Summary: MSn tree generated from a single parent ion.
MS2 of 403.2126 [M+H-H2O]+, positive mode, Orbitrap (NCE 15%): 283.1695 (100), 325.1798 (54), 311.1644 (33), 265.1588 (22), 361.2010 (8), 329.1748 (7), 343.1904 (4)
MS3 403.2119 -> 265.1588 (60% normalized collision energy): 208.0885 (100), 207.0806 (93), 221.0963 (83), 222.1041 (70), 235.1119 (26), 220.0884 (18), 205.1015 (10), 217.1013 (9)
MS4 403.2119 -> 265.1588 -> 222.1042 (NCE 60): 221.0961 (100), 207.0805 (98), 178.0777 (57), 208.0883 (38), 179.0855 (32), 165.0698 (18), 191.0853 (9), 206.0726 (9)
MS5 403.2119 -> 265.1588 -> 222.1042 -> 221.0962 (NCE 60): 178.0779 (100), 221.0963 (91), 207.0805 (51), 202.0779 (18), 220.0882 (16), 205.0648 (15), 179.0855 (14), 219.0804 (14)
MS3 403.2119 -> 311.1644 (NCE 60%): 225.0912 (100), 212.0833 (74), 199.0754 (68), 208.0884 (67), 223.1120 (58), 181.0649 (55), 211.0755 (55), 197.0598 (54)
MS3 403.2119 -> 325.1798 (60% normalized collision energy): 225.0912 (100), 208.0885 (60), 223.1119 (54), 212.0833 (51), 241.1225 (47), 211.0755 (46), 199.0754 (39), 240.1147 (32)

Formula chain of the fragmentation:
C23H31O6+ -(C4H10O5)-> C19H21O+ -(C3H7)-> C16H14O+ -(H)-> C16H13O+
C23H31O6+ -(C3H8O3)-> C20H23O3+
C23H31O6+ -(C2H6O3)-> C21H25O3+
1. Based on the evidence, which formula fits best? C23H32O7
2. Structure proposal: Oc1cc2c(cc1C(C)C)C(O)C(OC(C)=O)C1C(C)(C(=O)OC)CCC(O)C21C
